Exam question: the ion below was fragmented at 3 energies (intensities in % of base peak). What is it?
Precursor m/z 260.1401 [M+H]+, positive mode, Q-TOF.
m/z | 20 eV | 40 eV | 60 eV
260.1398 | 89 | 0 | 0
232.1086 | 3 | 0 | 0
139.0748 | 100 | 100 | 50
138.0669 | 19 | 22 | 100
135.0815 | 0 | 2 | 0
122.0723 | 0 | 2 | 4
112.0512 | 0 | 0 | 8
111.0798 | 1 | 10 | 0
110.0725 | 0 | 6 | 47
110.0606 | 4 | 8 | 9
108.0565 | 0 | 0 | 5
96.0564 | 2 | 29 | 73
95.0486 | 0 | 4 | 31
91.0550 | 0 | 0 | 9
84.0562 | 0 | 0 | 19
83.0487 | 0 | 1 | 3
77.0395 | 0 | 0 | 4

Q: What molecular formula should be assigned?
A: C14H17N3O2
Q: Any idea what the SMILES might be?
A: CCc1ccccc1OCc1nnc2n1CCOC2
